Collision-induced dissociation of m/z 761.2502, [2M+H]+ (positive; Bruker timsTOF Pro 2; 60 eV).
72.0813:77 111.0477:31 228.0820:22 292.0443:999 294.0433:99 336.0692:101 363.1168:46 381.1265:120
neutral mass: 380.1206
formula: C18H21FN2O4S
precursor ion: C36H43F2N4O8S2+
fragments: 292.0443 C14H11FNO3S+, 72.0813 C4H10N+
smiles: CCN(CCO)C(=O)c1cc(S(=O)(=O)Nc2ccc(F)cc2)ccc1C
name: N-ethyl-5-[(4-fluorophenyl)sulfamoyl]-N-(2-hydroxyethyl)-2-methylbenzamide
